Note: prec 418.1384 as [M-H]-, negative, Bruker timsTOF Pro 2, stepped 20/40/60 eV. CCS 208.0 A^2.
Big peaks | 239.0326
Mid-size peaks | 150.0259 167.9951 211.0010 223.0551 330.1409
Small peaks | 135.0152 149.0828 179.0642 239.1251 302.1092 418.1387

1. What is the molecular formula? C19H25N5O2S2
2. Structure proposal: CCn1c(SC(C)C(=O)Nc2ccnn2C(C)C)nc2sc(C)c(C)c2c1=O
